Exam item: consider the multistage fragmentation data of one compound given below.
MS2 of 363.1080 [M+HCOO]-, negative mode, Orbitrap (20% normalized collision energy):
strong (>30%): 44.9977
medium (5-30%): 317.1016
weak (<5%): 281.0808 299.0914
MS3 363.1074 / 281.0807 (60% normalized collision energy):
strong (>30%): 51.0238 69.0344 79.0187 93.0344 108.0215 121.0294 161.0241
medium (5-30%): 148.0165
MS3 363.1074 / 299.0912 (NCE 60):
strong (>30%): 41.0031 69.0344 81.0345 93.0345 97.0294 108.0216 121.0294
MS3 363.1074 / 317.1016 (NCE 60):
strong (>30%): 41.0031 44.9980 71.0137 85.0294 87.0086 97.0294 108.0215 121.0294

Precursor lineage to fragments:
C18H19O8-, minus CH6O4 gives C17H13O4-
C18H19O8-, minus CH4O3 gives C17H15O5-
C18H19O8-, minus CH2O2 gives C17H17O6-
{"formula": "C17H18O6", "class": "Pyranones and derivatives", "smiles": "O=c1cc(CCc2ccccc2)oc2c1C(O)C(O)C(O)C2O", "name": "Agarotetrol"}
